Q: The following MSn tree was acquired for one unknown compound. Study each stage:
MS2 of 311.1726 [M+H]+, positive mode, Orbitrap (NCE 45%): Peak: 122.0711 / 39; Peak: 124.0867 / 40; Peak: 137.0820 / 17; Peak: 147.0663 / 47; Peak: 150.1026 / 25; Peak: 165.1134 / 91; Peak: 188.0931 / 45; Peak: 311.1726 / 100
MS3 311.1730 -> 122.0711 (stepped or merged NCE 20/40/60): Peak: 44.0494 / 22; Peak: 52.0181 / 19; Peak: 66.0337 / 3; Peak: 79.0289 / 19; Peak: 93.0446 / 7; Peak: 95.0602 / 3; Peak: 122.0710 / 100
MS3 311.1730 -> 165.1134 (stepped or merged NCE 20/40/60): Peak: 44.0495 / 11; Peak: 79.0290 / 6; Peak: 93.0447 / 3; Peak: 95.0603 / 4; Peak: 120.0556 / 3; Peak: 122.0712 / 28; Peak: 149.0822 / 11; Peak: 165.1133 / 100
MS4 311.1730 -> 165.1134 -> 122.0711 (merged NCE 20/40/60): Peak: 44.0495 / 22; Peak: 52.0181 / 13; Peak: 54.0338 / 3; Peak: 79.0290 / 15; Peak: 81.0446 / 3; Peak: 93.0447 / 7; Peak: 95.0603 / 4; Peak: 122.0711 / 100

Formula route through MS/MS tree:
C15H19N8+ -(C9H11N5)-> C6H8N3+
C15H19N8+ -(C7H6N4)-> C8H13N4+ -(C2H5N)-> C6H8N3+
State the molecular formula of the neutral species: C15H18N8. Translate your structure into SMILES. C1CN(c2ccc(N(C)C)nn2)CCN1c1nccnc1C#N.
